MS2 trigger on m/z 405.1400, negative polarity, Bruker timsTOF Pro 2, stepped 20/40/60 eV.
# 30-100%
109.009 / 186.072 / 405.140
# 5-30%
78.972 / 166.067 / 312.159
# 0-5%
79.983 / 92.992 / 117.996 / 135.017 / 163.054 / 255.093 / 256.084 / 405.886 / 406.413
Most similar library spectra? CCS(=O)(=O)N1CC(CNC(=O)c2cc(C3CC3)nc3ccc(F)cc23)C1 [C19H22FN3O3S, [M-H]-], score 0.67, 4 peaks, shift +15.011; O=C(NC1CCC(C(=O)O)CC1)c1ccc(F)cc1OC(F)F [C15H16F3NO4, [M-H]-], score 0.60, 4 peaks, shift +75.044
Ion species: [M-H]-
What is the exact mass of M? 406.1475
Formula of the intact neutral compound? C19H23FN4O3S
Which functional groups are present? amide, sulfonamide, benzene ring, pyridine, piperidine, aryl fluoride
Structure, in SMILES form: CNS(=O)(=O)NC1CCN(C(=O)c2cc(C3CC3)nc3ccc(F)cc23)CC1
